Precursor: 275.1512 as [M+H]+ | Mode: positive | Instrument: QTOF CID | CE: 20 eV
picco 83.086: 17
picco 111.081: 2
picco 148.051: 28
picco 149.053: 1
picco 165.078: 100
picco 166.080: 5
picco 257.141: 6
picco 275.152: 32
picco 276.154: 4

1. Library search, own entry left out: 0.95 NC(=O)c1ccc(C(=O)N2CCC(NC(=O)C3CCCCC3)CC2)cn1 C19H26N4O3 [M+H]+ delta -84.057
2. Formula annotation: C14H18N4O2
3. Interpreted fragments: 257.141 C14H17N4O+; 165.078 C7H9N4O+; 148.051 C7H6N3O+; 83.086 C6H11+
4. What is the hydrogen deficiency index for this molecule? 8
5. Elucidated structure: O=C(NCc1nc(-c2ccco2)n[nH]1)C1CCCCC1
